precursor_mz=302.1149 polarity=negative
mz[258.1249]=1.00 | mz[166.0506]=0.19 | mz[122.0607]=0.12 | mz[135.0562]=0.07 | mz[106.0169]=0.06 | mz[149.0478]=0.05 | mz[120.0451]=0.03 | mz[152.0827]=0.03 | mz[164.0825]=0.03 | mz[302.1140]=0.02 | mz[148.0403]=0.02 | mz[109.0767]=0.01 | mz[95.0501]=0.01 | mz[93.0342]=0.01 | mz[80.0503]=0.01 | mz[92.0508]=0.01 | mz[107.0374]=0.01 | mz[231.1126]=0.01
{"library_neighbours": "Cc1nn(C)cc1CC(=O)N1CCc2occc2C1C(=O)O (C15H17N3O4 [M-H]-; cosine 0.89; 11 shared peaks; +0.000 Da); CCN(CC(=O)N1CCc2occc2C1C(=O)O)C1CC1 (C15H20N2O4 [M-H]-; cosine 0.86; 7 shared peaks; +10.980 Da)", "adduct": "[M-H]-", "formula": "C15H17N3O4", "smiles": "c1(CC(=O)N2CCc3occc3C2C(=O)O)cnn(CC)c1", "instrument": "Bruker timsTOF Pro 2", "collision_energy": "20/40/60 eV combined", "ccs": "241.1"}
